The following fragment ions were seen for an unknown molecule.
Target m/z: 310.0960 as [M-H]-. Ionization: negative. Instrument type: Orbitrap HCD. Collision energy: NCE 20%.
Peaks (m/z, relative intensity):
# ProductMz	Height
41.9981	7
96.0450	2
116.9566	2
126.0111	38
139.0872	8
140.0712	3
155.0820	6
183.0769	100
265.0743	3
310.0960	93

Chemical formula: C14H18ClN3O3. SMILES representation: N(C(=O)CN1CCCC(O)(C(N)=O)C1)c1ccccc1Cl.
